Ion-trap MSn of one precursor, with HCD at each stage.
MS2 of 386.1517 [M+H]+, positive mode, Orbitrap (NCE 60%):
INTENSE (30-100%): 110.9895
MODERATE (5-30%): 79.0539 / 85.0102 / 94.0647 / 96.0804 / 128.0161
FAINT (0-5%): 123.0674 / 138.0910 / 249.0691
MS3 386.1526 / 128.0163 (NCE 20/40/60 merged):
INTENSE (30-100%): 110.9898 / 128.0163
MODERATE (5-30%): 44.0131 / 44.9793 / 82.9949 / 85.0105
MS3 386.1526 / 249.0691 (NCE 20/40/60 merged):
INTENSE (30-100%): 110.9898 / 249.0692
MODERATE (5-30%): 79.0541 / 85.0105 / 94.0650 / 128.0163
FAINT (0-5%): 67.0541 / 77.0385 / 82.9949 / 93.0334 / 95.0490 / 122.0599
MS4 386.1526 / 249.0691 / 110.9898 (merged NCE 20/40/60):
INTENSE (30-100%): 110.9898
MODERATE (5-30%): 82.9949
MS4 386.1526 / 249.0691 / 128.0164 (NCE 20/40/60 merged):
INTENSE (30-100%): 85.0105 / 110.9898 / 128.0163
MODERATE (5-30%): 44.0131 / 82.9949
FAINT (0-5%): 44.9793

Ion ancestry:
C20H24N3O3S+, minus C15H18N2O2 gives C5H6NOS+
C20H24N3O3S+, minus C8H11NO gives C12H13N2O2S+, minus C7H10N2O gives C5H3OS+
C20H24N3O3S+, minus C8H11NO gives C12H13N2O2S+, minus C7H7NO gives C5H6NOS+
- What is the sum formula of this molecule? C20H23N3O3S
- Enter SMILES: COc1ccc(C)cc1NC(=O)N1CC2CC(NC(=O)c3cccs3)C1C2
